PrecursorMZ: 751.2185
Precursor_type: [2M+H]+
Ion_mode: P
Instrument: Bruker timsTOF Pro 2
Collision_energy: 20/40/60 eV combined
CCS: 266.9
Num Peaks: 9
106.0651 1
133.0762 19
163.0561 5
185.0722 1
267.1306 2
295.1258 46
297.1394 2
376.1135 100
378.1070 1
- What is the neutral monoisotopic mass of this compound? 375.1053
- What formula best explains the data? C18H18FN3O3S
- Double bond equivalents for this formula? 11
- Please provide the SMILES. NS(=O)(=O)N1CCc2ccc(NC(=O)C3CC3c3ccccc3F)cc21
- Known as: 2-(2-fluorophenyl)-N-(1-sulfamoyl-2,3-dihydro-1H-indol-6-yl)cyclopropane-1-carboxamide
